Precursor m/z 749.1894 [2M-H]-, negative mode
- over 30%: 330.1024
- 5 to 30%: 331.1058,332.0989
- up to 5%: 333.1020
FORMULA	C18H18ClN3O4
INSTRUMENT	Bruker timsTOF Pro 2
COLLISION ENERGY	40 eV
CCS	270.5
